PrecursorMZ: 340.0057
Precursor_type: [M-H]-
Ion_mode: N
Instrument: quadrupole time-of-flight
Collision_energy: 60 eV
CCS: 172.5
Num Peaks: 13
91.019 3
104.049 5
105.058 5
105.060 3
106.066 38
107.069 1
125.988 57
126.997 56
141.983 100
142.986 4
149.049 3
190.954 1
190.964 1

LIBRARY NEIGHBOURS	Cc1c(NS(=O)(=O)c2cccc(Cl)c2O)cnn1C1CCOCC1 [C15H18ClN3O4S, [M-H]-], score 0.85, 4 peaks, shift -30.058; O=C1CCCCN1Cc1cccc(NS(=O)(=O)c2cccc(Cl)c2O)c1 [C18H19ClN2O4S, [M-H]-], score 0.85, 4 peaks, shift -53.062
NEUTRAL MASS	341.0125
FORMULA	C14H12ClNO5S
PRECURSOR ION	C14H11ClNO5S-
RDBE	9
SMILES	Cc1cc(NS(=O)(=O)c2cccc(Cl)c2O)ccc1C(=O)O
NAME	4-(3-chloro-2-hydroxybenzenesulfonamido)-2-methylbenzoic acid
